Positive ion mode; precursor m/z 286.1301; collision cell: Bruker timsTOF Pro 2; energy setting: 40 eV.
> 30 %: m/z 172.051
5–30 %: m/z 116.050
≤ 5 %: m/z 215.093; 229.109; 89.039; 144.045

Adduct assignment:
[M+H]+
If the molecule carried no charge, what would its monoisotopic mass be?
285.1226
Formula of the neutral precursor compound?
C14H15N5O2
Q: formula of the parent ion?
C14H16N5O2+
Which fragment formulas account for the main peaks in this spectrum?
215.093 C11H11N4O+, 172.051 C9H6N3O+
Index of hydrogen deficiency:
10
Top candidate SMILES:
c1cnccc1-c1[nH]ncc1C(=O)N1CCCNC(=O)C1
